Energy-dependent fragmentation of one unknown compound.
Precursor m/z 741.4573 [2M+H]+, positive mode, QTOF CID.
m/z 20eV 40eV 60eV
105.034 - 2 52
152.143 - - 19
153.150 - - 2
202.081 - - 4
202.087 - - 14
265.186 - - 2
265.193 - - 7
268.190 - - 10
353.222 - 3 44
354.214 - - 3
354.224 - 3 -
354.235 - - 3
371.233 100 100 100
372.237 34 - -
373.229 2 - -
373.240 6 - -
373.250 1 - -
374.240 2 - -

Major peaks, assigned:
371.233 C22H31N2O3+, 353.222 C22H29N2O2+, 202.087 C12H12NO2+, 152.143 C10H18N+, 105.034 C7H5O+
Best-fit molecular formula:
C22H30N2O3
SMILES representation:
O=C(c1ccccc1)N1CCC(C(=O)N2CCC(O)C(C3CCCC3)C2)C1
